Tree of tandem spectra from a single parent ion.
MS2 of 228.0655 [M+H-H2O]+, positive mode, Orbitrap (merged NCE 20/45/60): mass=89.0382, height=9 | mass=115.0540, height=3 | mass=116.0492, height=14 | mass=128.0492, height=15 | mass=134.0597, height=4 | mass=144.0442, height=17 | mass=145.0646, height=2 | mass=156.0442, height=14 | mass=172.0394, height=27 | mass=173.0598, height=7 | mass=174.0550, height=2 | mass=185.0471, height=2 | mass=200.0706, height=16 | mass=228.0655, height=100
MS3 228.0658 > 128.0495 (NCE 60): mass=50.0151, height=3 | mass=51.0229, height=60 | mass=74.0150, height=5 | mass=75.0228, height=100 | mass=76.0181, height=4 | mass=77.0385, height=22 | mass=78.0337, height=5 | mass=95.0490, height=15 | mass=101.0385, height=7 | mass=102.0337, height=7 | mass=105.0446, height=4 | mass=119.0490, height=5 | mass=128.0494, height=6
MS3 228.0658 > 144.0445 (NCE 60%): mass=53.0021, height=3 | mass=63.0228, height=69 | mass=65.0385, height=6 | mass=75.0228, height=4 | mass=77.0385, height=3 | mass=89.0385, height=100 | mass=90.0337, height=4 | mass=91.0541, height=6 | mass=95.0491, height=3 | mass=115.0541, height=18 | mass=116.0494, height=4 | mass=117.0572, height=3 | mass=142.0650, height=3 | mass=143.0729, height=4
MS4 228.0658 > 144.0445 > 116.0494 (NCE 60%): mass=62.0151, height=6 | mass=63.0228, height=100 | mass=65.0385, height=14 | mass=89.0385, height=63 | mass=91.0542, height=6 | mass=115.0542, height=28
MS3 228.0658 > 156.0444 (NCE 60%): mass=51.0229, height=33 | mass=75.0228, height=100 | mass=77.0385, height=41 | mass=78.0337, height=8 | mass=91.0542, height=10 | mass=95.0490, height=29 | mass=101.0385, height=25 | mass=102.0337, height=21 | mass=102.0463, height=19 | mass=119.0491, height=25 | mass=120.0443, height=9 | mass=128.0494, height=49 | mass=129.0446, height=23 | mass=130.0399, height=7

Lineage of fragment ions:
C13H10NO3+ -(C4H4O3)-> C9H6N+
C13H10NO3+ -(C4H4O2)-> C9H6NO+ -(CO)-> C8H6N+
C13H10NO3+ -(C3H4O2)-> C10H6NO+
Formula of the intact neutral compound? C13H11NO4. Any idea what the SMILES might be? O=C(O)c1c[nH]cc1-c1ccc2c(c1)OCCO2.
